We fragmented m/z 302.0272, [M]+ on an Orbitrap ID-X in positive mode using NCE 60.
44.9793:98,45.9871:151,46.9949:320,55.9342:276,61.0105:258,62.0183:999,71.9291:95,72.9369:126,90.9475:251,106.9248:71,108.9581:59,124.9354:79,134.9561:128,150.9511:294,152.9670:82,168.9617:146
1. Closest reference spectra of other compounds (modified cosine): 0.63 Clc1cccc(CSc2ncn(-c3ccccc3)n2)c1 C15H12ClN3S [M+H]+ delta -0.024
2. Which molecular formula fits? C15H11ClN2OS
3. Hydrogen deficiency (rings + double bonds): 11
